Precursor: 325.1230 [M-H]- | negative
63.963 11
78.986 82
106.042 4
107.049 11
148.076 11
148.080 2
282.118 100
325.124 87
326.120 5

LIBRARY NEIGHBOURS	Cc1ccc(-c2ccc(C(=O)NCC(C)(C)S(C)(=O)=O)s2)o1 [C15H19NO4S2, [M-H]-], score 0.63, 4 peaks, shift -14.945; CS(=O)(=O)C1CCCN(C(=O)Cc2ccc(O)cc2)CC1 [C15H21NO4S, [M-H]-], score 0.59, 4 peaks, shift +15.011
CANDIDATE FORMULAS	C15H22N2O4S (+0.8 ppm), C12H20F2N2O6 (+4.1 ppm), C12H20F6O3 (-4.3 ppm); 53 CHNOPSFCl formulas within 10 ppm
FORMULA	C15H22N2O4S
FRAGMENTS	282.118 C14H20NO3S-; 148.076 C9H10NO-; 107.049 C7H7O-; 78.986 CH3O2S-; 63.963 O2S-
NEUTRAL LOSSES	CHNO (isocyanic acid) to 282.118
GROUPS	sulfone; urea; benzene ring
SMILES	Cc1ccc2c(c1)C(NC(=O)NCC(C)(C)S(C)(=O)=O)CO2
INSTRUMENT	Bruker timsTOF Pro 2
COLLISION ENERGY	20/40/60 eV combined
CCS	174.8
